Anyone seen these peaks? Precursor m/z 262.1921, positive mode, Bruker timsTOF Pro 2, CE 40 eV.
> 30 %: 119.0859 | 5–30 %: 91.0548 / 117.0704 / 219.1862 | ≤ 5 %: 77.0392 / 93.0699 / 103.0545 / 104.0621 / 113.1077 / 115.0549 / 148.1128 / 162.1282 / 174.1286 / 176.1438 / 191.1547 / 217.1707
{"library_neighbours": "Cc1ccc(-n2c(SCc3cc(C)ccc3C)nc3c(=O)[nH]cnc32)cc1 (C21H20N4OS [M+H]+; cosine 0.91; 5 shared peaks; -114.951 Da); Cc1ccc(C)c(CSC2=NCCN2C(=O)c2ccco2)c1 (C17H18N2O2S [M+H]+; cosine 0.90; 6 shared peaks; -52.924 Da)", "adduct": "[M+H]+", "formula": "C15H23N3O", "rdbe": "6", "smiles": "Cc1ccc(CCN2CCCN(C(N)=O)CC2)cc1"}
